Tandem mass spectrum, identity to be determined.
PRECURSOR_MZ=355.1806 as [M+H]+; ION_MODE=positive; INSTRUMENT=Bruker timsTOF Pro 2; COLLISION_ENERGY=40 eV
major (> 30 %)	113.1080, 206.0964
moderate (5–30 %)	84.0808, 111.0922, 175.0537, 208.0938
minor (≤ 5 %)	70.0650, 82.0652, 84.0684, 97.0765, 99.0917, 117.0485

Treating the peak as [M+H]+ leaves a neutral of 355.1806 - 1.0073 = 354.1733 Da.
50 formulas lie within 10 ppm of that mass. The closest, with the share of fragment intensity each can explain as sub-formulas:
C13H27FN4O4S -1.1 ppm, 100%
C16H26N4O3S +2.2 ppm, 100%
C14H31N2O4PS -2.5 ppm, 100%
C13H30N4O3S2 -7.4 ppm, 100%
Same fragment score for C16H26N4O3S and C13H30N4O3S2; reported formula C16H26N4O3S (error +2.2 ppm, RDBE 6).
Reading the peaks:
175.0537 C6H11N2O2S+, loss of C10H16N2O
117.0485 C4H9N2S+, loss of C12H18N2O3
113.1080 C6H13N2+, loss of C10H14N2O3S
111.0922 C6H11N2+, loss of C10H16N2O3S
99.0917 C5H11N2+, loss of C11H16N2O3S
84.0808 C5H10N+, loss of C11H17N3O3S
82.0652 C5H8N+, loss of C11H19N3O3S
The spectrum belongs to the C16H26N4O3S compound CCc1ccc(NC(=O)C(C)N2CCN(S(=O)(=O)NC)CC2)cc1.
